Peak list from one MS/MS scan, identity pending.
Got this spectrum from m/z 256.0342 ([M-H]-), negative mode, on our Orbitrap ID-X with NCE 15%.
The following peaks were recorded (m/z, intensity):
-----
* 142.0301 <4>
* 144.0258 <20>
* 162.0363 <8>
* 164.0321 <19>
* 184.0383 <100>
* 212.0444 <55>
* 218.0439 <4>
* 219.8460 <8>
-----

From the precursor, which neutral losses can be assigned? CO2 (carbon dioxide) to 212.0444. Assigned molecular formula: C10H6F3N3O2. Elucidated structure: O=C(O)c1nnn(-c2ccccc2)c1C(F)(F)F.
